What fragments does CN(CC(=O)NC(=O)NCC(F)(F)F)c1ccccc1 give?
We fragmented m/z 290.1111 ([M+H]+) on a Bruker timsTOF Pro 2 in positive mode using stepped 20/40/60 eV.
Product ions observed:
**+++ (>30%)** 120.0816, 191.0822
**++ (5-30%)** 77.0388, 105.0577
**+ (<5%)** 91.0550, 103.0549, 104.0503, 106.0655, 107.0733, 118.0658, 125.0331, 183.0380
